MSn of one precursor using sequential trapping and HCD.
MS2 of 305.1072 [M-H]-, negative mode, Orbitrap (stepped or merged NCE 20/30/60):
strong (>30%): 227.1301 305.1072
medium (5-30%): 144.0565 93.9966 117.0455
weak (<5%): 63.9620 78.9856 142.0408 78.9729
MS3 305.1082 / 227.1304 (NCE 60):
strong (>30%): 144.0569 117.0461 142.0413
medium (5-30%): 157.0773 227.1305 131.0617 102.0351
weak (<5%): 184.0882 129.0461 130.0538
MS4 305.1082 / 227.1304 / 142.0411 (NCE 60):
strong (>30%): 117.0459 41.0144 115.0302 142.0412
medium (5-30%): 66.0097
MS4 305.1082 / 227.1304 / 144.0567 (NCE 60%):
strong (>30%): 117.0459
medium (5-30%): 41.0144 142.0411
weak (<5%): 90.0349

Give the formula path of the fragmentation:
C14H17N4O2S-, minus CH2O2S gives C13H15N4-, minus C5H11N gives C8H4N3-
C14H17N4O2S-, minus CH2O2S gives C13H15N4-, minus C5H9N gives C8H6N3-
formula: C14H18N4O2S
smiles: CS(=O)(=O)N1CCC(CNc2ncnc3ccccc23)C1
